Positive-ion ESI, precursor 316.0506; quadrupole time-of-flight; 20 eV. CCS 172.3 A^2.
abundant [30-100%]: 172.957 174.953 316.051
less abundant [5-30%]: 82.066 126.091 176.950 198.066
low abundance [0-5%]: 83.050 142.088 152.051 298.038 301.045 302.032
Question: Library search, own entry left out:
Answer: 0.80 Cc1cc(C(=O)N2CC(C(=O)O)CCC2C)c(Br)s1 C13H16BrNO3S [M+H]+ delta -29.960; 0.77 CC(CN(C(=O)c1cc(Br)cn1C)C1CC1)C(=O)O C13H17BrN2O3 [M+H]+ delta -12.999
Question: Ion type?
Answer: [M+H]+
Question: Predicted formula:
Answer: C14H15Cl2NO3
Question: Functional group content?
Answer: carboxylic acid; amide; benzene ring; piperidine; aryl chloride
Question: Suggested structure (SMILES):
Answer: C1CC(CC(=O)O)CCN1C(=O)c1ccc(Cl)c(Cl)c1
